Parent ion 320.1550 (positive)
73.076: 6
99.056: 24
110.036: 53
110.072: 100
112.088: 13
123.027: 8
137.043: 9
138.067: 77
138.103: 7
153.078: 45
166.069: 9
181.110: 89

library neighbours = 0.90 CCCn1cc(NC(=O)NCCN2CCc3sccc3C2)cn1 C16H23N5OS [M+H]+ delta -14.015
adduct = [M+H]+
formula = C15H21N5OS
fragments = 181.110 C8H13N4O+; 166.069 C9H12NS+; 153.078 C6H9N4O+; 138.067 C6H8N3O+; 112.088 C5H10N3+; 110.072 C5H8N3+; 110.036 C4H4N3O+; 99.056 C4H7N2O+
rdbe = 8
smiles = CCn1cc(NC(=O)NCCN2CCc3sccc3C2)cn1
name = 3-(1-ethyl-1H-pyrazol-4-yl)-1-(2-{4H,5H,6H,7H-thieno[3,2-c]pyridin-5-yl}ethyl)urea
instrument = Bruker timsTOF Pro 2
collision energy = 60 eV
ccs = 181.8
